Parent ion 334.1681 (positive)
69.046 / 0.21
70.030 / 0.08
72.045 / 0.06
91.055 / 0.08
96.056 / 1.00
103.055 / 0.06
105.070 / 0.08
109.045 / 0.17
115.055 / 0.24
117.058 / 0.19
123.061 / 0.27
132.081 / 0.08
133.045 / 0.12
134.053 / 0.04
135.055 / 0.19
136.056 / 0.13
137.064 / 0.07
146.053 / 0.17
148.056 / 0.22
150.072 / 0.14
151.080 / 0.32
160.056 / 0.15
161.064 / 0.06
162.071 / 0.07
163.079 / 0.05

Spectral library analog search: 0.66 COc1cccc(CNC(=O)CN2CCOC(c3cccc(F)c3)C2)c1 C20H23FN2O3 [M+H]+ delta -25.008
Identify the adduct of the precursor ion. [M+H]+
Which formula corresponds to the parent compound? C16H20FN5O2
For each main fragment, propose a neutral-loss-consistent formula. 151.080 C9H10FN+, 148.056 C9H7FN+, 123.061 C8H8F+, 96.056 C4H6N3+, 69.046 C3H5N2+
Count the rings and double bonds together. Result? 9
What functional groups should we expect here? urea, benzene ring, morpholine, aryl fluoride
SMILES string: C1C(c2ccc(F)c(C)c2)OCCN1C(=O)NCc1ncn(C)n1
MS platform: Bruker timsTOF Pro 2
Collision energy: 60 eV
CCS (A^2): 182.2
